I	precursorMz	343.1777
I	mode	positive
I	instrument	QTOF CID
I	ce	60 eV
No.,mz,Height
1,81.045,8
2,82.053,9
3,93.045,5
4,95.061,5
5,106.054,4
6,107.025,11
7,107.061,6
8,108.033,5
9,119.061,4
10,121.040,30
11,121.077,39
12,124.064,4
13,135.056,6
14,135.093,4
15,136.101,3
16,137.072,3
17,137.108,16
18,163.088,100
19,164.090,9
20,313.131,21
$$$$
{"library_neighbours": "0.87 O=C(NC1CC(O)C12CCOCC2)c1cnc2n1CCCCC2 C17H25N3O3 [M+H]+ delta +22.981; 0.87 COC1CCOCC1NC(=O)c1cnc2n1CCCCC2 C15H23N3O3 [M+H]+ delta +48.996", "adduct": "[M+H]+", "neutral_mass": "342.1692", "formula": "C18H22N4O3", "fragments": "313.131 C16H17N4O3+, 163.088 C9H11N2O+, 137.108 C8H13N2+, 121.077 C7H9N2+, 121.040 C6H5N2O+, 107.025 C5H3N2O+, 82.053 C4H6N2+, 81.045 C4H5N2+", "smiles": "c12ncc(C(=O)Nc3ccc(NC(C)=O)c(OC)c3)n1CCCCC2"}
